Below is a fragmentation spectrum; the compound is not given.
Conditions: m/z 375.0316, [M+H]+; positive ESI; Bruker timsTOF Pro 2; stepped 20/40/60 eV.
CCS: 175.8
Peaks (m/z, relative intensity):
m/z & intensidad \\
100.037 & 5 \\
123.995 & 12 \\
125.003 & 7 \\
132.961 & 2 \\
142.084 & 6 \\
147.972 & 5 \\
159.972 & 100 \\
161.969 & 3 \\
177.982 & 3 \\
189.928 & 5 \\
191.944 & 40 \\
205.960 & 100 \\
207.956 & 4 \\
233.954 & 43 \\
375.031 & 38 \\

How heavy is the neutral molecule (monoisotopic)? 374.0234. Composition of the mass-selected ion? C13H16Cl2F3N2OS+. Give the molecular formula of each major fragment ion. 233.954 C8H6Cl2NOS+, 205.960 C7H6Cl2NS+, 191.944 C6H4Cl2NS+, 159.972 C6H4Cl2N+, 123.995 C6H3ClN+. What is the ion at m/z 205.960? C7H6Cl2NS+. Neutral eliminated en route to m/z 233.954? C5H10F3N. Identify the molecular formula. C13H15Cl2F3N2OS. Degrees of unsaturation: 5. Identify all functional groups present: amide; thioether; pyridine; trifluoromethyl; aryl chloride. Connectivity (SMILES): N(CC(F)(F)F)(C(=O)CSCc1ncc(Cl)cc1Cl)C(C)C. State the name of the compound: 2-{[(3,5-dichloropyridin-2-yl)methyl]sulfanyl}-N-(propan-2-yl)-N-(2,2,2-trifluoroethyl)acetamide.
